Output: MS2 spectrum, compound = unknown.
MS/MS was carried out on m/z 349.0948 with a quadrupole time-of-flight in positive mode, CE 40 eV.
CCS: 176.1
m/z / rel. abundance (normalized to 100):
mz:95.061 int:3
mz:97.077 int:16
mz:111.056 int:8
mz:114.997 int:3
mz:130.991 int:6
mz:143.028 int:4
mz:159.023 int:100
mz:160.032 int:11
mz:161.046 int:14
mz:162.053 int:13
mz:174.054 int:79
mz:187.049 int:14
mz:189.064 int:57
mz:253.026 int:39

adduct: [M+H]+
neutral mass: 348.0868
precursor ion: C13H16F3N4O2S+
fragments: 253.026 C8H8F3N2O2S+; 189.064 C8H8F3N2+; 174.054 C8H7F3N+
formula: C13H15F3N4O2S
rdbe: 7
groups: sulfonamide, pyridine, pyrazole, trifluoromethyl
name: 1-ethyl-N-{2-[4-(trifluoromethyl)pyridin-2-yl]ethyl}-1H-pyrazole-4-sulfonamide
smiles: CCn1cc(S(=O)(=O)NCCc2cc(C(F)(F)F)ccn2)cn1
